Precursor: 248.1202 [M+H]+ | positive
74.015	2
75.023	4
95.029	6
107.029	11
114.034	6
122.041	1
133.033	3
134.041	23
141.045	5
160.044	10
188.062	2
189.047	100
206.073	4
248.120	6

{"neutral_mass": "247.1121", "formula": "C13H14FN3O", "precursor_ion": "C13H15FN3O+", "smiles": "CC(C)NC(=O)c1ccn(-c2ccccc2F)n1", "instrument": "Bruker timsTOF Pro 2", "collision_energy": "stepped 20/40/60 eV", "ccs": "155.7"}
